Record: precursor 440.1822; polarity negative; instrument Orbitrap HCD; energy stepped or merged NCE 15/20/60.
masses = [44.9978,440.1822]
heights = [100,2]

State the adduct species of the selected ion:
[M+HCOO]-
Give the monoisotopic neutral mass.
395.1845
Possible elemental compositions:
C22H25N3O4 (-1.3 ppm), C14H27ClFN7O3 (-2.0 ppm), C16H34N3O2PS2 (+2.5 ppm), C15H25N9O2S (-3.0 ppm), C23H21N7 (-4.7 ppm); 43 CHNOPSFCl formulas within 5 ppm
Formula:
C22H25N3O4
Compound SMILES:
O=C(NCc1ccc2c(c1)OCCO2)NC1CCN(C(=O)c2ccccc2)CC1
